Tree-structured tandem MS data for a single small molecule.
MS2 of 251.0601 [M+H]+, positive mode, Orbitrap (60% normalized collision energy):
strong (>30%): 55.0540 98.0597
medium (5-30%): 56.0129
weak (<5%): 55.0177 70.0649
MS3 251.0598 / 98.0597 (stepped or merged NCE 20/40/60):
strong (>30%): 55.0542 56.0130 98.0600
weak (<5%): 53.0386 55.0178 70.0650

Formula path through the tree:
C10H11N4O2S+, minus C5H3N3OS gives C5H8NO+
- What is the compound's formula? C10H10N4O2S
- Give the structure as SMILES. O=C(c1nnc(-c2cscn2)o1)N1CCCC1
